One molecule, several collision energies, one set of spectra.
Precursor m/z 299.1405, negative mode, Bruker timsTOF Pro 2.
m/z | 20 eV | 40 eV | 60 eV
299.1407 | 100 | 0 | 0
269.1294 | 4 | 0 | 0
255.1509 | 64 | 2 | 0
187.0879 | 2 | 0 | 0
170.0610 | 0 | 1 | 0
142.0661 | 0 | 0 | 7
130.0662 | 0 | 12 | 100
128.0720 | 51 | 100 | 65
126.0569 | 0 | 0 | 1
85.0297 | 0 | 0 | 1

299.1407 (C17H19N2O3-) rules the low-energy spectrum, and 130.0662 (C9H8N-) rules the high-energy one.
adduct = [M-H]-
fragments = 255.1509 C16H19N2O-; 130.0662 C9H8N-; 128.0720 C6H10NO2-
formula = C17H20N2O3
smiles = Cc1cn(CC(=O)N2CCC(C)(C(=O)O)C2)c2ccccc12
name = 3-methyl-1-[2-(3-methyl-1H-indol-1-yl)acetyl]pyrrolidine-3-carboxylic acid
